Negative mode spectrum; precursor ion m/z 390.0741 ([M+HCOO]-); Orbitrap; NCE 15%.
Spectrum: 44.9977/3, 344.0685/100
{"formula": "C14H14F3N3O2S", "fragments": "344.0685 C14H13F3N3O2S-", "groups": "aniline nitrogen; sulfonamide; benzene ring; pyridine; trifluoromethyl", "name": "N,N-dimethyl-6-[3-(trifluoromethyl)anilino]-3-pyridinesulfonamide", "smiles": "CN(C)S(=O)(=O)c1ccc(Nc2cccc(C(F)(F)F)c2)nc1"}
